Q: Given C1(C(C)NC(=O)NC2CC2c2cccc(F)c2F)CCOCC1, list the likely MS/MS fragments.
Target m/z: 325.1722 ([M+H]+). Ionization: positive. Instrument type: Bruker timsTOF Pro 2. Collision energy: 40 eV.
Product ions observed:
95.0859=21.6 C7H11+;113.0961=15.9 C7H13O+;127.0360=52.2 C7H5F2+;133.0455=26.3;135.0486=6.7;150.0724=8.1;153.0518=82.0 C9H7F2+;170.0783=100.0 C9H10F2N+
